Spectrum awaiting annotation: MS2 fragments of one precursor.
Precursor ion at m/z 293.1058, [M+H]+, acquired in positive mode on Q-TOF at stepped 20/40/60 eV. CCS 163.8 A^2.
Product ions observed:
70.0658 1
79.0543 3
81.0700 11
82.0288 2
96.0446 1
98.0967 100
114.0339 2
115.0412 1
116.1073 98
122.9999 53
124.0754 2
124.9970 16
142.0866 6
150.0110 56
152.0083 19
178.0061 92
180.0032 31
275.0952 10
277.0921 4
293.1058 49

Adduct [M+H]+ -> M = 293.1058 - 1.0073 = 292.0985 Da
Formula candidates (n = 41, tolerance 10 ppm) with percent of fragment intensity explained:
C10H14F2N4O4 +0.7 ppm, 75%
C6H19ClFN6O2P +1.9 ppm, 70%
C15H17ClN2O2 +2.3 ppm, 85%
C14H17N2O3P +2.9 ppm, 85%
C8H14ClFN8O +7.6 ppm, 75%
C15H17ClN2O2 and C14H17N2O3P explain the fragments about equally well. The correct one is C15H17ClN2O2 (+2.3 ppm, RDBE 8).
Major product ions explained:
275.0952 C15H16ClN2O+, loss of water (H2O)
178.0061 C9H5ClNO+, loss of C6H13NO
150.0110 C8H5ClN+, loss of C7H13NO2
142.0866 C7H12NO2+, loss of C8H6ClN
116.1073 C6H14NO+, loss of C9H4ClNO
98.0967 C6H12N+, loss of C9H6ClNO2
81.0700 C6H9+, loss of C9H9ClN2O2
Product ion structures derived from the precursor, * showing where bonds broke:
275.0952 *C1CCC(C)N(C(=O)c2[nH]c3ccccc3c2Cl)C1
178.0061 *C(=O)c1[nH]c2ccccc2c1Cl
150.0110 *c1[nH]c2ccccc2c1Cl
142.0866 *C(=O)N1CC(O)CCC1C
All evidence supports C15H17ClN2O2 with the connectivity CC1CCC(O)CN1C(=O)c1[nH]c2ccccc2c1Cl.
